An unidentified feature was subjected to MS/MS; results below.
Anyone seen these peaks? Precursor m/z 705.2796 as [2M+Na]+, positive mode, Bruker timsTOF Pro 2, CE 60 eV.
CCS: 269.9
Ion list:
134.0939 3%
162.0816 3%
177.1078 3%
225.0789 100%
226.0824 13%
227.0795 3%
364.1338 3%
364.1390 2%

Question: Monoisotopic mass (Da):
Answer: 341.1461
Question: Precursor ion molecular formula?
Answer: C34H48F2N2NaO6S2+
Question: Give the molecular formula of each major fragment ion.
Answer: 134.0939 C7H13NNa+
Question: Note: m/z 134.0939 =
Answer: C7H13NNa+
Question: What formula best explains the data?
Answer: C17H24FNO3S
Question: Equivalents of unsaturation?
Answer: 6
Question: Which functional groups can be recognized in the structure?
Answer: amide; methoxy; benzene ring; aryl fluoride
Question: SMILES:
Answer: c1(F)ccc(OC)c(CS(=O)CC(=O)NC2CCC(C)CC2)c1
